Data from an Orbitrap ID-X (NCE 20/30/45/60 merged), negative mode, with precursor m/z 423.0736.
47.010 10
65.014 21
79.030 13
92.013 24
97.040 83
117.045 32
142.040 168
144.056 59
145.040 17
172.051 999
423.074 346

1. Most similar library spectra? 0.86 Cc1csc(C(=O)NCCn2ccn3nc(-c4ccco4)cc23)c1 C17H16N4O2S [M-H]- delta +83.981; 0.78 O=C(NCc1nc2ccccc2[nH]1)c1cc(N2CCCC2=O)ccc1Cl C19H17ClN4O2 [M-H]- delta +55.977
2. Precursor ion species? [M-H]-
3. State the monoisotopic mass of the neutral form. 424.0817
4. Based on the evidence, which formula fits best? C18H15F3N4O3S
5. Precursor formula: C18H14F3N4O3S-
6. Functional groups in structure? sulfonamide; benzene ring; furan; imidazole; pyrazole; trifluoromethyl
7. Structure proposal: O=S(=O)(NCCn1ccn2nc(-c3ccco3)cc12)c1ccc(C(F)(F)F)cc1
